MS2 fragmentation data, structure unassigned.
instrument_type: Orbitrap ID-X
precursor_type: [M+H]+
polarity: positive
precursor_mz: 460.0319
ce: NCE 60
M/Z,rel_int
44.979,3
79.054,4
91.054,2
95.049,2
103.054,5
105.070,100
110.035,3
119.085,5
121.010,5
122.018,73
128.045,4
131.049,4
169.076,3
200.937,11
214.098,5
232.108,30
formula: C20H18BrN3O3S
smiles: c1cc(Br)ccc1SCC(=O)Nc1cn(CCc2ccccc2)nc1C(=O)O
